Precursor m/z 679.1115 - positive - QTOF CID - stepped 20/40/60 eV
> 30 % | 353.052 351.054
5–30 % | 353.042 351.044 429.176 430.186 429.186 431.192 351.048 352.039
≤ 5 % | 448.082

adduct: [2M+Na]+
formula: C17H13ClN2O3
